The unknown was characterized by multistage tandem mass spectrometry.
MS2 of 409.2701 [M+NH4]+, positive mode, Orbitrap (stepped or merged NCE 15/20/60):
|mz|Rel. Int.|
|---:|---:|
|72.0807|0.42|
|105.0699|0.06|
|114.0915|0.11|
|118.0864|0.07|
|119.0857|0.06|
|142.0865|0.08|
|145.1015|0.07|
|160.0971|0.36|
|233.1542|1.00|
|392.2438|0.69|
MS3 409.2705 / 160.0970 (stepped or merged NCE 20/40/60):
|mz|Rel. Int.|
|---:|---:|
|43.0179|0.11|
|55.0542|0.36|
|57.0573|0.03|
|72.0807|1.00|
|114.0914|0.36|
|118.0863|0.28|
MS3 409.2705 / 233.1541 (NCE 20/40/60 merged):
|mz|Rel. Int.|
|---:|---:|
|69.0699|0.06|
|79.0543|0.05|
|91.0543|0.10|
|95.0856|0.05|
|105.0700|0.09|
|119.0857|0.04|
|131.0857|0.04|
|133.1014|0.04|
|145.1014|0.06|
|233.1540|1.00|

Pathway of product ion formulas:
C22H37N2O5+, minus C15H23NO2 gives C7H14NO3+
C22H37N2O5+, minus C7H16N2O3 gives C15H21O2+
Suggest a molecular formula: C22H33NO5
Molecular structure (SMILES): CC(=O)NC(C(=O)OC1CCC(C)(C)C2CCC3=C(COC3=O)C12C)C(C)C
Name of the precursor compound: Purpuride
